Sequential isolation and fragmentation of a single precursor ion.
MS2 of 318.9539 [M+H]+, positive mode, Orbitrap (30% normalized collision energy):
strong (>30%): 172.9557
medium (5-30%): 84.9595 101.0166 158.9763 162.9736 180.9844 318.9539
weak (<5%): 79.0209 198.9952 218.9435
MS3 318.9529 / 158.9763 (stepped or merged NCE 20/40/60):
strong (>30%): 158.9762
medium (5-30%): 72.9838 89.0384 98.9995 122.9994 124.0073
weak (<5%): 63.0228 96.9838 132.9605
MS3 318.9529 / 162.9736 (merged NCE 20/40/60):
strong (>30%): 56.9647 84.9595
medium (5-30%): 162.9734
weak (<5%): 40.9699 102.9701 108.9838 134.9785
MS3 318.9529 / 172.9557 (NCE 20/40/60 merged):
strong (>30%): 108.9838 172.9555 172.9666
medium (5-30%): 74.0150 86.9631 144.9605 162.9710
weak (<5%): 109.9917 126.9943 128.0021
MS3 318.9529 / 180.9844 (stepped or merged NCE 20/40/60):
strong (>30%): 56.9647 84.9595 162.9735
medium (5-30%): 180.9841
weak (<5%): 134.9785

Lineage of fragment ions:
C11H9Cl2N2OS2+, minus C4H4N2OS2 gives C7H5Cl2+
C11H9Cl2N2OS2+, minus C4H6N2S2 gives C7H3Cl2O+
formula	C11H8Cl2N2OS2
smiles	Cc1nnc(SCC(=O)c2ccc(Cl)c(Cl)c2)s1
